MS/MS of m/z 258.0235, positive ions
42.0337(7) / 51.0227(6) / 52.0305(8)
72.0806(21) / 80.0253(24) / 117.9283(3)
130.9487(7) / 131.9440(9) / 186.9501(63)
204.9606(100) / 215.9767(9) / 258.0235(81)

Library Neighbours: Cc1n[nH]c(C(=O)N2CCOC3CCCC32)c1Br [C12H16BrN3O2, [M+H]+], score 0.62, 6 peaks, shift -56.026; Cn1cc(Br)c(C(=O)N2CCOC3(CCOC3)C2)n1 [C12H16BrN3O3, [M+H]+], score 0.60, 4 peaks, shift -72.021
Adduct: [M+H]+
Formula: C9H12BrN3O
Fragments: 215.9767 C6H7BrN3O+, 186.9501 C5H4BrN2O+, 72.0806 C4H10N+, 52.0305 C4H4+, 42.0337 C2H4N+
Smiles: Cc1[nH]nc(C(=O)N2CC(C)C2)c1Br
Instrument: Orbitrap ID-X
Collision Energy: NCE 20/30/60 merged
